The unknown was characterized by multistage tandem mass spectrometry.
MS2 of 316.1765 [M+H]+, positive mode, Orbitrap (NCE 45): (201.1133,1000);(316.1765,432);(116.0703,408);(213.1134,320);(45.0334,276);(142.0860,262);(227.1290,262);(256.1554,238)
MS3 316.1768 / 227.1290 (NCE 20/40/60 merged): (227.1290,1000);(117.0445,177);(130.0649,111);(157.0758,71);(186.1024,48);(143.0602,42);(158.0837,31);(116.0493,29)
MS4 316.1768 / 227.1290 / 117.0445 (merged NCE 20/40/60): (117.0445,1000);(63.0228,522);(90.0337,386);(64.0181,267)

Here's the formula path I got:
C16H22N5O2+, minus C3H7NO2 gives C13H15N4+, minus C6H10N2 gives C7H5N2+
formula	C16H21N5O2
smiles	c1cccn1-c1cc(N2CCN(C(=O)COC)CC2)nc(C)n1
